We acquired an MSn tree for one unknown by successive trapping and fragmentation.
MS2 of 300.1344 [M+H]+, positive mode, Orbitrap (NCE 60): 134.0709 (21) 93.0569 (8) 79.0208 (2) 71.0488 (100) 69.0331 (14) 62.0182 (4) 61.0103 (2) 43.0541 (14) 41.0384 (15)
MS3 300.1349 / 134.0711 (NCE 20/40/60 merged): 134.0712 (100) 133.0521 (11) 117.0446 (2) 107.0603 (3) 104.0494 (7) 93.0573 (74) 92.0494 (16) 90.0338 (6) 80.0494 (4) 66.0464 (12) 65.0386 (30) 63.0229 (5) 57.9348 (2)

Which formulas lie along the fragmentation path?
C16H18N3O3+, minus C9H10O3 gives C7H8N3+
Question: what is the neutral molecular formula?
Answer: C16H17N3O3
Question: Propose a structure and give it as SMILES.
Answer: c1c(NC(=O)C2CC2)cccc1-c1noc(C2CCCO2)n1
